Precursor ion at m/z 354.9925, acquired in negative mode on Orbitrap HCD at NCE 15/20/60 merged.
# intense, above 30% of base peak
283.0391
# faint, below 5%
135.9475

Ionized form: [M+Cl]-
Monoisotopic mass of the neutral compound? 320.0232
Which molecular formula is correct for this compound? C14H10Cl2N4O
Peak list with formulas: 283.0391 C14H8ClN4O-, 135.9475 C2Cl2N3-
Name: 2-(3,5-dichloro-1H-1,2,4-triazol-1-yl)-N-(2-naphthyl)acetamide
Resolved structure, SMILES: O=C(Cn1nc(Cl)nc1Cl)Nc1ccc2ccccc2c1
